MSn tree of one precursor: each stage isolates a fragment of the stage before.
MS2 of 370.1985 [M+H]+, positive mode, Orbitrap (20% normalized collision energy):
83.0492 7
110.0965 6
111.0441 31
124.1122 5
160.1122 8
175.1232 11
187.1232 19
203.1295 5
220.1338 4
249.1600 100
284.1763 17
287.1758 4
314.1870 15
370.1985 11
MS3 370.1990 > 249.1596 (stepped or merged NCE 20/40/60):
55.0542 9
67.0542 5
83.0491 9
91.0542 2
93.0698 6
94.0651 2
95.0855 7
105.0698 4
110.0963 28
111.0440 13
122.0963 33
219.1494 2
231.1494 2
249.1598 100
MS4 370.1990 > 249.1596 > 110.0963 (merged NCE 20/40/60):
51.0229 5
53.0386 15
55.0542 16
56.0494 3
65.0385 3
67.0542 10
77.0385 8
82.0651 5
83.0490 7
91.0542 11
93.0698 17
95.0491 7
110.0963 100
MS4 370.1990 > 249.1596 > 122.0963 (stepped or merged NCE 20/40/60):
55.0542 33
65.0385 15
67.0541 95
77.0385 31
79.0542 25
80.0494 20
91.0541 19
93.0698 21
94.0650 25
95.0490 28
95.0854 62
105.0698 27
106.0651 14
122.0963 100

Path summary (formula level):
C18H24N7O2+ -(C4H3N5)-> C14H21N2O2+ -(C7H9NO2)-> C7H12N+
C18H24N7O2+ -(C4H3N5)-> C14H21N2O2+ -(C6H9NO2)-> C8H12N+
1. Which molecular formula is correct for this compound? C18H23N7O2
2. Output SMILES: O=C(NCC12CCCC1CN(c1ccc3nnnn3n1)C2)C1=CCOCC1
